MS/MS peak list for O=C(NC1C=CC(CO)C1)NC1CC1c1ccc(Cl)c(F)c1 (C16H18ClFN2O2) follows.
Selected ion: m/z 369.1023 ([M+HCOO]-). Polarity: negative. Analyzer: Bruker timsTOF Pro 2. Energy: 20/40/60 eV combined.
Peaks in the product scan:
- +++ [above 30% of base peak]: 184.033 [C9H8ClFN-] / 323.096 [C16H17ClFN2O2-]
- ++ [5-30%]: 128.050 [C9H6N-] / 138.055 [C7H8NO2-]
- + [below 5%]: 72.009 / 164.030 / 182.021 / 324.093
CCS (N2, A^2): 189.5
